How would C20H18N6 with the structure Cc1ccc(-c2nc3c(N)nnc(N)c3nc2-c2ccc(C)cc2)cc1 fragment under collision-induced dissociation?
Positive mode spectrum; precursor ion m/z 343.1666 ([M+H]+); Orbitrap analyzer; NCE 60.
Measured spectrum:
above 30% of base peak: [167.0602, 217.0884, 343.1661]
5-30%: [54.0337, 81.0445, 91.0540, 106.0398, 118.0649, 140.0493, 154.0649, 181.0759, 205.1010, 231.1042, 232.1118, 257.1068, 295.0979]
